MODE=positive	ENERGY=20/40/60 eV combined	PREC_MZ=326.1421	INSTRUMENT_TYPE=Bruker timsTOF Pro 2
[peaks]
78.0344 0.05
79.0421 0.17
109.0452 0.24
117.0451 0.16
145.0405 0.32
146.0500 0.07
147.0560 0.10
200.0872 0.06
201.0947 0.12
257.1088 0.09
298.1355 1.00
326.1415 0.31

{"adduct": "[M+H]+", "neutral_mass": "325.1339", "precursor_ion": "C17H17FN5O+", "fragments": "257.1088 C15H14FN2O+; 147.0560 C8H7N2O+; 145.0405 C8H5N2O+; 117.0451 C7H5N2+; 109.0452 C7H6F+", "diagnostic_ions": "109.0452 = fluorobenzyl", "formula": "C17H16FN5O", "groups": "amide; benzene ring; pyridine; aryl fluoride", "smiles": "O=C(NCCCc1cccc(F)c1)c1cncc(-n2ccnn2)c1"}
